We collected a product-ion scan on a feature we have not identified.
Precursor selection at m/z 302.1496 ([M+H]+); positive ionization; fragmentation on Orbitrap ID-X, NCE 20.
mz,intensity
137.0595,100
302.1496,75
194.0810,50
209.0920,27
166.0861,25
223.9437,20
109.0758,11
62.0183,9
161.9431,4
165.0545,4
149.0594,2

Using [M+H]+, the arithmetic 302.1496 - 1.0073 gives 301.1423 Da for M.
5 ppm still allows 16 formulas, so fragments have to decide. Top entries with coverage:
C16H19N3O3 -1.1 ppm, 87%
C8H21ClFN7O2 -2.0 ppm, 42%
C10H20N7O2P +2.4 ppm, 55%
C9H16FN9O2 +4.1 ppm, 55%
C13H20FN3O4 -4.9 ppm, 87%
Candidate C16H19N3O3 preferred (-1.1 ppm, RDBE 9); candidates such as C13H20FN3O4 achieve the same coverage only with more heteroatom kinds.
Which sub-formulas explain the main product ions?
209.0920 C10H13N2O3+, loss of C6H7N
194.0810 C10H12NO3+, loss of C6H8N2
166.0861 C9H12NO2+, loss of C7H8N2O
137.0595 C8H9O2+, loss of C8H11N3O
109.0758 C6H9N2+, loss of C10H11NO3
Identified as 2-(2-methoxy-6-{[(pyridin-3-ylmethyl)amino]methyl}phenoxy)acetamide (C16H19N3O3); SMILES: COc1cccc(CNCc2cccnc2)c1OCC(N)=O
